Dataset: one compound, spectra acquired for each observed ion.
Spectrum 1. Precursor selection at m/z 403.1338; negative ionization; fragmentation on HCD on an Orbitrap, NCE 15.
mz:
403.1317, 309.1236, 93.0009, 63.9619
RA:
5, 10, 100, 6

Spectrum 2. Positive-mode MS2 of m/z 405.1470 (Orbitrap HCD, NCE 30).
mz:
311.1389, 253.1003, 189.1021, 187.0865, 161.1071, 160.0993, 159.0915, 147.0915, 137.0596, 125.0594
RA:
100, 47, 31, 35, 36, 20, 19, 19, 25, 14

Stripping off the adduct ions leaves 404.1411 from 403.1338 as [M-H]-; 404.1397 from 405.1470 as [M+H]+.
{"formula": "C20H24N2O5S", "fragments": "from the [M+H]+ precursor, 311.1389 C18H19N2O3+, 253.1003 C12H17N2O2S+, 189.1021 C11H13N2O+, 187.0865 C11H11N2O+, 161.1071 C10H13N2+", "smiles": "O=C(COc1ccccc1OC)Nc1ccc2c(c1)CCCN2S(=O)(=O)CC"}
